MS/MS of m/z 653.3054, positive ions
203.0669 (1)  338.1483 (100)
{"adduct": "[2M+Na]+", "formula": "C17H21N3O3", "instrument": "Bruker timsTOF Pro 2", "collision_energy": "stepped 20/40/60 eV", "ccs": "258.3"}
